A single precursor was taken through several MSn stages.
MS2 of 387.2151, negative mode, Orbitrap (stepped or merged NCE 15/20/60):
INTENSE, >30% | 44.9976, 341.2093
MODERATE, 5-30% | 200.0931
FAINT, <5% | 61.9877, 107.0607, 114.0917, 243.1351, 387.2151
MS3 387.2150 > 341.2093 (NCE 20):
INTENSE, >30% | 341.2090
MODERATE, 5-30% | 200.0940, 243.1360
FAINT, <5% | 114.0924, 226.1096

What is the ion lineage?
C19H27N6O3- -(CH2O2)-> C18H25N6O-
1. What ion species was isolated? [M+HCOO]-
2. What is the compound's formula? C18H26N6O
3. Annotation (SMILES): CCC(CC)C(=O)NCCNc1ccc(Nc2cccc(C)n2)nn1
